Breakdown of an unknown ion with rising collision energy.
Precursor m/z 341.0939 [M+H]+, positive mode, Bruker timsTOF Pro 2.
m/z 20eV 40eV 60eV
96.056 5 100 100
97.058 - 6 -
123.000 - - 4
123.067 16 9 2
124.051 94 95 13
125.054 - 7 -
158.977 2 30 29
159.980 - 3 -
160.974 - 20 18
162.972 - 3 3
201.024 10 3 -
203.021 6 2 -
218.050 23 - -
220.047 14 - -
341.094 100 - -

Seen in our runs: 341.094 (C15H19Cl2N4O+) tops the low-energy scan, 96.056 (C4H6N3+) tops the high-energy scan.
1. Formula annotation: C15H18Cl2N4O
2. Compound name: N-[2-(3,4-dichlorophenyl)-2-methylpropyl]-3-(4H-1,2,4-triazol-3-yl)propanamide
3. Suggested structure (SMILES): C(NC(=O)CCc1nnc[nH]1)C(C)(C)c1ccc(Cl)c(Cl)c1
